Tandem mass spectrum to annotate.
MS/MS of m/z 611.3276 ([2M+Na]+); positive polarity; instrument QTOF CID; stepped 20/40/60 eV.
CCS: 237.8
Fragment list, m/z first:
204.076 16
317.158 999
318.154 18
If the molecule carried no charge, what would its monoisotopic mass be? 294.1692
State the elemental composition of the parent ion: C28H44N8NaO6+
What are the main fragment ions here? 317.158 C14H22N4NaO3+
Calculated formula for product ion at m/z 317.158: C14H22N4NaO3+
Elemental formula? C14H22N4O3
Rings/DBs: 6
Substructures: ester; amide; methoxy
Which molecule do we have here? methyl 3-[(pentan-3-yl)carbamoyl]-5H,6H,7H,8H-[1,2,4]triazolo[4,3-a]pyridine-6-carboxylate
Which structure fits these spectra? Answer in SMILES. CCC(CC)NC(=O)c1nnc2n1CC(C(=O)OC)CC2
